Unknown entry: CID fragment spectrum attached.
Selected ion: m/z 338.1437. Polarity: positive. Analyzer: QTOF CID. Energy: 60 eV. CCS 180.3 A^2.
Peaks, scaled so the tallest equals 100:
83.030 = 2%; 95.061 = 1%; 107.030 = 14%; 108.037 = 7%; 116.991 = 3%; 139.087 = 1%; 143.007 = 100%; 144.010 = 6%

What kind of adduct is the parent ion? [M+H]+. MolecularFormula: C17H21ClFN3O. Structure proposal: OCCn1nccc1C1CCN(Cc2cc(F)ccc2Cl)CC1.
